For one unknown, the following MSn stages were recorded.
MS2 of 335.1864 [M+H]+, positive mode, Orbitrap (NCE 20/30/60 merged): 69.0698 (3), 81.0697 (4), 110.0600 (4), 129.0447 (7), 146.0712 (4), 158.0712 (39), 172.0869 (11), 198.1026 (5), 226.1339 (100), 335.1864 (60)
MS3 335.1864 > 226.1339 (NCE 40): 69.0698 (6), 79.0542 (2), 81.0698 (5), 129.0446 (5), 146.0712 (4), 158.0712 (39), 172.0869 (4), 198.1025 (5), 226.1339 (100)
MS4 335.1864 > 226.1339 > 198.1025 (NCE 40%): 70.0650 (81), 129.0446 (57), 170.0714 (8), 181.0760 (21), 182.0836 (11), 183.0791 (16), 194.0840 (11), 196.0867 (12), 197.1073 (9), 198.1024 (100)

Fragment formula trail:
C20H23N4O+ -(C6H7NO)-> C14H16N3+ -(C2H4)-> C12H12N3+
Empirical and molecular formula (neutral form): C20H22N4O. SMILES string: Cc1cccnc1OCC1CCN(c2ncnc3ccccc23)CC1.
